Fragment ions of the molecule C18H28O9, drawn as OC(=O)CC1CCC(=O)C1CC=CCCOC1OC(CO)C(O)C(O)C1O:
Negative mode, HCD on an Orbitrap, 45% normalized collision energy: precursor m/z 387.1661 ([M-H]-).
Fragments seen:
strong (>30%): 59.0135 [C2H3O2-]
medium (5-30%): 71.0135 [C3H3O2-] 89.0241 [C3H5O3-] 101.0242 [C4H5O3-] 113.0243 [C5H5O3-] 163.1128 [C11H15O-]
weak (<5%): 207.1023 [C12H15O3-] 85.0292 [C4H5O2-] 119.0348 [C4H7O4-]
